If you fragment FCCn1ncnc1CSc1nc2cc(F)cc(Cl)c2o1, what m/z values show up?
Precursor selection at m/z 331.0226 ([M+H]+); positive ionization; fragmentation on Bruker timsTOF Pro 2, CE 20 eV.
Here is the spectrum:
128.062 Th, 25 / 160.034 Th, 47 C5H7FN3S+ / 171.997 Th, 11 / 297.036 Th, 9 / 298.043 Th, 46 / 331.023 Th, 100 C12H10ClF2N4OS+
